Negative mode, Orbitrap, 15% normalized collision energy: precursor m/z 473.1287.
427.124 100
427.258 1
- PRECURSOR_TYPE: [M+HCOO]-
- Candidate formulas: C20H25FO7S (0.0 ppm), C24H20N4O2S (-0.5 ppm), C24H17F5N2 (-1.6 ppm), C13H17FN10O6 (-2.7 ppm), C18H31Cl2O5P (+4.4 ppm); 120 CHNOPSFCl formulas within 5 ppm
- What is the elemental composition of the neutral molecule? C24H20N4O2S
- Which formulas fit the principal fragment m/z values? 427.124 C24H19N4O2S-
- Annotated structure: c1cc(C(=O)CSc2nnc(-c3ccccc3)n2-c2ccccc2)ccc1NC(C)=O
